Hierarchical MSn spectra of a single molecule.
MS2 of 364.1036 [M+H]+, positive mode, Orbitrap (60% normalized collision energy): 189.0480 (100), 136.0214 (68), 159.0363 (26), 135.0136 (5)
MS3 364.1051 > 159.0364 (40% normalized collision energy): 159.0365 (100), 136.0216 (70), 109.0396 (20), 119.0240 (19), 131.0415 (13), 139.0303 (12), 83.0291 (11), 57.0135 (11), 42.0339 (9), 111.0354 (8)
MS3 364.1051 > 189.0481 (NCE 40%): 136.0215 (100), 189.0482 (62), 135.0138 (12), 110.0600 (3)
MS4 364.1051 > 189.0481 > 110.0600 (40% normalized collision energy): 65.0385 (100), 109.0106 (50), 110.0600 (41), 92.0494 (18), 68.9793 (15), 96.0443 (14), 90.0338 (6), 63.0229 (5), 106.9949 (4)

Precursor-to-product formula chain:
C16H16F2N5OS+ -(C10H11N3S)-> C6H5F2N2O+
C16H16F2N5OS+ -(C6H7F2N3O)-> C10H9N2S+
formula	C16H15F2N5OS
smiles	Cn1ncc(C(=O)NCCc2nc(-c3ccccn3)cs2)c1C(F)F
